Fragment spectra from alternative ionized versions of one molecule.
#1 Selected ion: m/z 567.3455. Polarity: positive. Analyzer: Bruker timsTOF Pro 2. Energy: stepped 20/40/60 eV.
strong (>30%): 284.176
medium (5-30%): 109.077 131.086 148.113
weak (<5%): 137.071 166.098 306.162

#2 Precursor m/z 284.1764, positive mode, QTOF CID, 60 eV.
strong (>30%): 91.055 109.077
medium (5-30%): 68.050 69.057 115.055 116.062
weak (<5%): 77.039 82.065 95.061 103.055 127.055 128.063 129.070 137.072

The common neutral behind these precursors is 283.1691 from 567.3455 as [2M+H]+; 283.1691 from 284.1764 as [M+H]+.
Which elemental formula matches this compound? C17H21N3O. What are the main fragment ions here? from the [M+H]+ precursor, 115.055 C9H7+, 109.077 C6H9N2+, 91.055 C7H7+, 69.057 C4H7N+, 68.050 C4H6N+. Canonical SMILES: Cc1n[nH]c(C)c1CC(=O)N1CCC1Cc1ccccc1.
